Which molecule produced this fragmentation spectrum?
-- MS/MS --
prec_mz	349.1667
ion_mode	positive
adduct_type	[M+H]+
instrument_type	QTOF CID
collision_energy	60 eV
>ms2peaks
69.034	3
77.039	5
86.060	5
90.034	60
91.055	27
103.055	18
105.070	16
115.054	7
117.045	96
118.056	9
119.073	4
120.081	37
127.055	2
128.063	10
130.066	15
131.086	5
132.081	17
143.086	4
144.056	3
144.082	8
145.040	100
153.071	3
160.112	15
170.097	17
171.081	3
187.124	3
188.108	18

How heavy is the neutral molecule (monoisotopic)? 348.1586. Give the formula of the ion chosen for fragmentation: C20H21N4O2+. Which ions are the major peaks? 145.040 C8H5N2O+, 117.045 C7H5N2+, 90.034 C6H4N+. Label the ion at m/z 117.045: C7H5N2+. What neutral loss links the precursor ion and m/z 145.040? C12H16N2O. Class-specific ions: 91.055 = benzyl/tropylium. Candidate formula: C20H20N4O2. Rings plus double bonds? 13. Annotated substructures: amide; lactam; benzene ring; pyrazole. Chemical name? N-[2-(2-oxopyrrolidin-1-yl)-1-phenylethyl]-1H-indazole-7-carboxamide. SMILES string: O=C(NC(CN1CCCC1=O)c1ccccc1)c1cccc2cn[nH]c12.
